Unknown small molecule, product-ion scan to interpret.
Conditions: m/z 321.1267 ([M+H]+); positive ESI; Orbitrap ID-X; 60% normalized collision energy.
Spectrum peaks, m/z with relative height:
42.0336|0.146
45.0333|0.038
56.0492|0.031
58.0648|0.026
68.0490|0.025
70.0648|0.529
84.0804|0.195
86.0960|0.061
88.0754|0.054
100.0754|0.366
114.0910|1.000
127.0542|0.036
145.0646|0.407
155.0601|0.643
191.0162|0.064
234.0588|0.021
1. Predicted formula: C16H20N2O3S
2. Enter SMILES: O=S(=O)(NCCN1CCOCC1)c1ccc2ccccc2c1
